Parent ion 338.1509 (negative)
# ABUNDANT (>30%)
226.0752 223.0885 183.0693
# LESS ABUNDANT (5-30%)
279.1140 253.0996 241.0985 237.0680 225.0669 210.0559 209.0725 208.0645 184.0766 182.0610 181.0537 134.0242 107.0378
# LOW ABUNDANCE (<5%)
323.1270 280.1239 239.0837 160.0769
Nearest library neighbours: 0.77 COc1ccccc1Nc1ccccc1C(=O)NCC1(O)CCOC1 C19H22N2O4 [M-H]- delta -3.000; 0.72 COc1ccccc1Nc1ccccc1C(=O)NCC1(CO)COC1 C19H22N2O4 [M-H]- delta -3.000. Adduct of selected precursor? [M-H]-. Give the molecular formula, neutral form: C19H21N3O3. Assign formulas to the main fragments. 241.0985 C14H13N2O2-, 226.0752 C13H10N2O2-, 223.0885 C14H11N2O-, 209.0725 C13H9N2O-, 208.0645 C13H8N2O-, 183.0693 C12H9NO-, 182.0610 C12H8NO-, 181.0537 C12H7NO-. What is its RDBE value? 11. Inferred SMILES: COc1ccccc1Nc1ccccc1C(=O)N1CCC(C(N)=O)C1. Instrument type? Bruker timsTOF Pro 2. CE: 40 eV. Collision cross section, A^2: 178.7.
